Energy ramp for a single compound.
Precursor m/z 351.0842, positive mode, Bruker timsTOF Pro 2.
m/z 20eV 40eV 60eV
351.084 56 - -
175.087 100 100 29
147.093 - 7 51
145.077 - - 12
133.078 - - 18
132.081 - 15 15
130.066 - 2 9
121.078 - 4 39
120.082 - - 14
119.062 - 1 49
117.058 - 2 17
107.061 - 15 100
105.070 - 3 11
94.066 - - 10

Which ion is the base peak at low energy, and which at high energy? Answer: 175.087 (C10H11N2O+) and 107.061 (C6H7N2+), respectively.
{"adduct": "[M+H]+", "fragments": "175.087 C10H11N2O+; 147.093 C9H11N2+; 145.077 C9H9N2+; 132.081 C9H10N+; 120.082 C8H10N+; 119.062 C7H7N2+; 117.058 C8H7N+; 107.061 C6H7N2+", "formula": "C16H18N2O3S2", "smiles": "CCc1ccc(S(=O)(=O)Nc2ccc(N3CCCC3=O)cc2)s1"}
